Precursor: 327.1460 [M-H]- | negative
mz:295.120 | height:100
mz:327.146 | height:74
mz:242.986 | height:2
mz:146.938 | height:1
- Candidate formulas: C17H20N4O3 (-0.8 ppm), C12H21ClN8O (+1.8 ppm), C14H21FN4O4 (-4.3 ppm); 23 CHNOPSFCl formulas within 5 ppm
- Which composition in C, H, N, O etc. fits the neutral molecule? C17H20N4O3
- Which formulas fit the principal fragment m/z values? 295.120 C16H15N4O2-
- Which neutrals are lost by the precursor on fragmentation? CH4O (methanol) to 295.120
- What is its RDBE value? 10
- SMILES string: COc1cc[nH]c(=O)c1C(=O)Nc1cc(C2CC3CCC2C3)[nH]n1
- Instrument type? Orbitrap ID-X
- Energy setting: NCE 20
